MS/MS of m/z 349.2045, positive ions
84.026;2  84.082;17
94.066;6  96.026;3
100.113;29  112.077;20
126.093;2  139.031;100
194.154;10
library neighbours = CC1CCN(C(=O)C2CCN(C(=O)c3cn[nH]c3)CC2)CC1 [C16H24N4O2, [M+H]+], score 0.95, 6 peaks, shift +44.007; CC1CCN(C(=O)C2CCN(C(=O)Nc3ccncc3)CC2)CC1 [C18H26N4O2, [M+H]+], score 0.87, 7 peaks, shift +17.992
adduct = [M+H]+
candidate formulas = C19H29N2O2P (+1.6 ppm), C18H25FN4O2 (+3.1 ppm), C12H27F3N4O4 (-3.5 ppm), C15H29ClF4N2 (+4.8 ppm); 31 CHNOPSFCl formulas within 10 ppm
formula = C18H25FN4O2
precursor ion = C18H26FN4O2+
fragments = 139.031 C6H4FN2O+; 112.077 C6H10NO+; 100.113 C6H14N+
name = N-(3-fluoropyridin-4-yl)-4-(4-methylpiperidine-1-carbonyl)piperidine-1-carboxamide
smiles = CC1CCN(C(=O)C2CCN(C(=O)Nc3ccncc3F)CC2)CC1
instrument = Bruker timsTOF Pro 2
collision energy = 60 eV
ccs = 187.2
